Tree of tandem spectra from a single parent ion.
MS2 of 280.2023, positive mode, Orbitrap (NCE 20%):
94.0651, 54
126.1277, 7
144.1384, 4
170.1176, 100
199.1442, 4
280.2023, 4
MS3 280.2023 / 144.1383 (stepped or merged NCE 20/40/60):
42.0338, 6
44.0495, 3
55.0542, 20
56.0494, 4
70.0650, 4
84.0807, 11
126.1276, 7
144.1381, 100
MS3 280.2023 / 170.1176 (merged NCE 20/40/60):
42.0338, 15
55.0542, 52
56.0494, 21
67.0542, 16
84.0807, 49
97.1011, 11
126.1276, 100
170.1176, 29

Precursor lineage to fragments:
C15H26N3O2+, minus C7H8N2O gives C8H18NO+
C15H26N3O2+, minus C6H10N2 gives C9H16NO2+
1. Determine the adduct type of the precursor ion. [M+H]+
2. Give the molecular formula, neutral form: C15H25N3O2
3. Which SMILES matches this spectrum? CCC1(CO)CCN(C(=O)NCc2cccn2C)CC1
